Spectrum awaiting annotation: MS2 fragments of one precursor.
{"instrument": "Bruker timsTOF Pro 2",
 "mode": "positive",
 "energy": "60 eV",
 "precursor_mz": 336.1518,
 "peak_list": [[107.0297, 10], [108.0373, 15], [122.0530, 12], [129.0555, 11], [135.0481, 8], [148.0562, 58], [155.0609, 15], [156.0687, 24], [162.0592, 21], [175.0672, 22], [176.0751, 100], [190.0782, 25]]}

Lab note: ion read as [M+H]+, so M = 336.1518 - 1.0073 = 335.1445 Da.
Elemental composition C20H18FN3O (+3.4 ppm, RDBE 13), picked from 44 formulas within 10 ppm.
Identify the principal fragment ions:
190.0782 C10H9FN3+, loss of C10H10O
176.0751 C10H9FN2+, loss of C10H10NO
175.0672 C10H8FN2+, loss of C10H11NO
162.0592 C9H7FN2+, loss of C11H12NO
156.0687 C10H8N2+, loss of C10H11FNO
155.0609 C10H7N2+, loss of C10H12FNO
148.0562 C9H7FN+, loss of C11H12N2O
108.0373 C7H5F+, loss of C13H14N3O
107.0297 C7H4F+, loss of C13H15N3O
Fragment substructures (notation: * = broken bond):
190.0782 *NCc1ccc(-n2ccnc2)c(F)c1
176.0751 *Cc1ccc(-n2ccnc2)c(F)c1
175.0672 *Cc1ccc(-n2ccnc2)c(F)c1
162.0592 *c1ccc(-n2ccnc2)c(F)c1
Correct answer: O=C(NCc1ccc(-n2ccnc2)c(F)c1)C1CC1c1ccccc1 with formula C20H18FN3O
